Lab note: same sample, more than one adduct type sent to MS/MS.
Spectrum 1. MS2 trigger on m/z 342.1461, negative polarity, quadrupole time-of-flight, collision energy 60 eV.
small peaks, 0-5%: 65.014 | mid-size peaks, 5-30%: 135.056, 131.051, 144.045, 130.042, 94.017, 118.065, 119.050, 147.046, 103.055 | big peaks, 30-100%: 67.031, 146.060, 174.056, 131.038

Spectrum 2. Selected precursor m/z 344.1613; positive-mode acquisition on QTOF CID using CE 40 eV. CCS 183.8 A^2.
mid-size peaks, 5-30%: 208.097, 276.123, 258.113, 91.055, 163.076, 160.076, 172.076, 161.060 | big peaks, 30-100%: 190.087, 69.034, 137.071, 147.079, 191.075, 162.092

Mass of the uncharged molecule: 343.1534 from 342.1461 as [M-H]-, 343.1540 from 344.1613 as [M+H]+.
{"formula": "C18H21N3O4", "fragments": "from the [M+H]+ precursor, 190.087 C11H12NO2+, 162.092 C10H12NO+, 147.079 C10H11O+, 137.071 C7H9N2O+, 69.034 C4H5O+", "smiles": "COc1ccc(C(=O)O)c2c1CN(C(=O)CC(C)n1cccn1)CC2"}
